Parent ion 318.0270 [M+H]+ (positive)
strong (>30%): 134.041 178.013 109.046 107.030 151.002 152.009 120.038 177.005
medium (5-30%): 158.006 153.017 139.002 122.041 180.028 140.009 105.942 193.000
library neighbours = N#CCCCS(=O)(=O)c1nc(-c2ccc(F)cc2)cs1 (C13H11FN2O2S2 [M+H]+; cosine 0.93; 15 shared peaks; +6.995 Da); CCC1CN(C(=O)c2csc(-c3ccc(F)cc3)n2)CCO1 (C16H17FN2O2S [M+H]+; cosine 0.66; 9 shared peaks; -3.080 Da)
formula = C12H12FNO4S2
precursor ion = C12H13FNO4S2+
diagnostic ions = 109.046 = fluorobenzyl
groups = sulfone; alcohol; benzene ring; thiazole; aryl fluoride
smiles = O=S(=O)(CC(O)CO)c1nc(-c2ccc(F)cc2)cs1
instrument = Bruker timsTOF Pro 2
collision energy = 60 eV
ccs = 166.6
